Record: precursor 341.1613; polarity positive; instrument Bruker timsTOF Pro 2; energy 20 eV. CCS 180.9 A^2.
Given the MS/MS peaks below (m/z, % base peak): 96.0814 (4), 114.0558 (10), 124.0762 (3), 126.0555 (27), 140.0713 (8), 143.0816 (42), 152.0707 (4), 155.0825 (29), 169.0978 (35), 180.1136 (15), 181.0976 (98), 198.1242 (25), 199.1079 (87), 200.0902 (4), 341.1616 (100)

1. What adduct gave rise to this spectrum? [M+H]+
2. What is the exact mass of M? 340.1535
3. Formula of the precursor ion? C18H21N4O3+
4. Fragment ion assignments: 181.0976 C9H13N2O2+; 169.0978 C8H13N2O2+; 143.0816 C6H11N2O2+
5. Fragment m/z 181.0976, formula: C9H13N2O2+
6. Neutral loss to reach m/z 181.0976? C9H8N2O
7. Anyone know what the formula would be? C18H20N4O3
8. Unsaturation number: 11
9. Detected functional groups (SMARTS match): amide, lactam, nitrile, benzene ring
10. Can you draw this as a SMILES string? CNC(=O)C1CC(=O)N(C2CN(C(=O)Cc3cccc(C#N)c3)C2)C1
11. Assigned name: 1-{1-[2-(3-cyanophenyl)acetyl]azetidin-3-yl}-N-methyl-5-oxopyrrolidine-3-carboxamide
